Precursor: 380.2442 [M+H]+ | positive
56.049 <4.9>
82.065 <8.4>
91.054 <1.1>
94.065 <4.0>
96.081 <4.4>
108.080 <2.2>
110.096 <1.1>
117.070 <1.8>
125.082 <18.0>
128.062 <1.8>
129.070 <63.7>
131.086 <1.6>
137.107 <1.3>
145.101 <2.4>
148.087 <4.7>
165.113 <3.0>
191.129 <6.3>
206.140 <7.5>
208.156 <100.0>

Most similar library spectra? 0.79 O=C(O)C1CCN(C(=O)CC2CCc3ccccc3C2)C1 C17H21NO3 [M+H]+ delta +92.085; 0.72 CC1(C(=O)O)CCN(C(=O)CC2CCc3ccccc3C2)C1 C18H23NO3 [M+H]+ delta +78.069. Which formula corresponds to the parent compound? C22H29N5O. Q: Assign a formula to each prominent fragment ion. 208.156 C10H18N5+; 206.140 C10H16N5+; 191.129 C10H15N4+; 148.087 C8H10N3+; 129.070 C10H9+; 125.082 C5H9N4+; 82.065 C5H8N+; 56.049 C3H6N+. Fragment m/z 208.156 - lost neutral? C12H12O. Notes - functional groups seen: amide; secondary amine; benzene ring; piperidine. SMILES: C1CC(CC(=O)N2CCC(c3nnc4n3CCNC4)CC2)Cc2ccccc21. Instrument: Orbitrap ID-X. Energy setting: NCE 60.
